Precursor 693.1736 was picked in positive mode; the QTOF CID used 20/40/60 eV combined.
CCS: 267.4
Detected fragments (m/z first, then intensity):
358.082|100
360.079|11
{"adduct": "[2M+Na]+", "neutral_mass": "335.0924", "formula": "C17H18ClNO4", "rdbe": "9"}
